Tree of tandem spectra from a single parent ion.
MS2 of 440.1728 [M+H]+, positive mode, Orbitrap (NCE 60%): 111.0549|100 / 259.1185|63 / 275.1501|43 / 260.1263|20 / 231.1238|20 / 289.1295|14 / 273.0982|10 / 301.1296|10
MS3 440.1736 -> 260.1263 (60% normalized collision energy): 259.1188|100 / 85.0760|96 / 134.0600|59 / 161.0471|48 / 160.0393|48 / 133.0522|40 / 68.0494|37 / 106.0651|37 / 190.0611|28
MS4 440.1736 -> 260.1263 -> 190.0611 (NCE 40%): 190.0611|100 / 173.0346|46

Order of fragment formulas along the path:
C22H23FN5O4+ -(C9H7FNO2)-> C13H16N4O2+
{"formula": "C22H22FN5O4", "smiles": "CCCc1nc2c3cc(OC)c(OC)cc3n(CC(=O)Nc3ccc(F)cc3)c(=O)n2n1"}
